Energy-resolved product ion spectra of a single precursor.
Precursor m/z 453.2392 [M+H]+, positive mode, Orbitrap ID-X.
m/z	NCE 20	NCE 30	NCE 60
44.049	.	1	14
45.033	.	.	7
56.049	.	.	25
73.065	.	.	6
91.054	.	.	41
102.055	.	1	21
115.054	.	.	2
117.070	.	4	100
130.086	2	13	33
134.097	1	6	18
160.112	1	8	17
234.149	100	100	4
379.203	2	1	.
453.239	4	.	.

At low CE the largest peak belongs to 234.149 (C14H20NO2+); by high CE, 117.070 (C9H9+) is largest.
Q: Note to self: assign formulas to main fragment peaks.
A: 234.149 C14H20NO2+; 160.112 C11H14N+; 134.097 C9H12N+; 130.086 C6H12NO2+; 117.070 C9H9+; 102.055 C4H8NO2+; 91.054 C7H7+; 56.049 C3H6N+
Q: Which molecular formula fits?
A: C26H32N2O5
Q: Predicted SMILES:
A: CCOC(=O)C(CCc1ccccc1)NC(C)C(=O)N(CC(=O)O)C1Cc2ccccc2C1
Q: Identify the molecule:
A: Delapril
